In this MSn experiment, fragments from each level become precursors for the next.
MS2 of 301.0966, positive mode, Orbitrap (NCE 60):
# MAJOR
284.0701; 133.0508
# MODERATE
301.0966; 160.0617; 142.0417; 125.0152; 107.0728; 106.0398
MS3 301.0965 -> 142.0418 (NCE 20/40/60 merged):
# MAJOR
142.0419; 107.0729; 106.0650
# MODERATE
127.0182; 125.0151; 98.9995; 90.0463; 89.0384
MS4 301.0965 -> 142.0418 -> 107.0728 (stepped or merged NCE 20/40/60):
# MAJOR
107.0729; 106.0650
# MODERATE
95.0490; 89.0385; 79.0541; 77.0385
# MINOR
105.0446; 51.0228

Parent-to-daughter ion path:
C14H14ClN6+ -(C7H5N5)-> C7H9ClN+ -(Cl)-> C7H9N+
What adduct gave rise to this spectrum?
[M+H]+
Which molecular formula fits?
C14H13ClN6
Top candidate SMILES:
CNc1nc(Nc2ccc(C)c(Cl)c2)c2nccnc2n1
